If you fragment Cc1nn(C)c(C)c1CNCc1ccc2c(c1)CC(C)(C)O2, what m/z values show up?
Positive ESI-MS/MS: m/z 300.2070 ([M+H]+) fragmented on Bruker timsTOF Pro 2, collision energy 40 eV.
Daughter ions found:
mass	abundance [%]	assignment
123.092	100	C7H11N2+
161.097	20	C11H13O+
96.080	12
94.065	11	C6H8N+
108.069	8	C6H8N2+
95.073	8	C6H9N+
82.066	6
78.035	3	C5H4N+
133.065	3	C9H9O+
125.108	2	C7H13N2+
